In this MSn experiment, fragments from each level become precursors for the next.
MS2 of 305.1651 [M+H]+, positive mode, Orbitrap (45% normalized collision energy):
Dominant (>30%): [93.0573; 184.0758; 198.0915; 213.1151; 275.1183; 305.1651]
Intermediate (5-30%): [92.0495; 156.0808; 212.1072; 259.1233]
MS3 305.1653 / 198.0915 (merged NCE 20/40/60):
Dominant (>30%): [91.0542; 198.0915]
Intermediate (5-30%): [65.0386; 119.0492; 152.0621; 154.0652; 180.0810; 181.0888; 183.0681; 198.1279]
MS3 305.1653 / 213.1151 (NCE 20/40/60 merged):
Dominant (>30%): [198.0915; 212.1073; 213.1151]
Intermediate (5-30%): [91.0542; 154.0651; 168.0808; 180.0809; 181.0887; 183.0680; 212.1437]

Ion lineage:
C20H21N2O+, minus C7H9N gives C13H12NO+
C20H21N2O+, minus C6H6N gives C14H15NO+
1. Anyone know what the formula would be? C20H20N2O
2. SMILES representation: CCC1CC(=Cc2cccnc2)C(=O)C(=Cc2cccnc2)C1
